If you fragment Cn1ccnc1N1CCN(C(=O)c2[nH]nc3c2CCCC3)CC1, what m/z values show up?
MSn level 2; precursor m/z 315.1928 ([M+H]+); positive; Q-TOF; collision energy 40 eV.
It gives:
(70.065;4)[C4H8N+]  (80.048;4)  (85.079;4)[C4H9N2+]  (124.085;3)  (149.073;100)[C8H9N2O+]  (167.130;83)[C8H15N4+]  (167.133;13)  (168.141;3)  (315.194;6)[C16H23N6O+]
